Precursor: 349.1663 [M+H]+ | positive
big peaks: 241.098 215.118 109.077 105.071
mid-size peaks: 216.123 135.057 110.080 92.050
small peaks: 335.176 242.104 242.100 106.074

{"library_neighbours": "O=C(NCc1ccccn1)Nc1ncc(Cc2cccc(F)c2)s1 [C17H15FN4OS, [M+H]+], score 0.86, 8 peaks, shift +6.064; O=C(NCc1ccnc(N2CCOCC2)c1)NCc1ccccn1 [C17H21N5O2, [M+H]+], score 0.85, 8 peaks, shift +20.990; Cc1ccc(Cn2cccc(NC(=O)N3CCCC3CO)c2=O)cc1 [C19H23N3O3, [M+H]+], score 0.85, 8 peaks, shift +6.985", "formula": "C20H20N4O2", "precursor_ion": "C20H21N4O2+", "groups": "urea, benzene ring, pyridine", "smiles": "Cc1ccc(Cn2cccc(NC(=O)NCc3ccccn3)c2=O)cc1", "instrument": "Bruker timsTOF Pro 2", "collision_energy": "20 eV", "ccs": "178.5"}
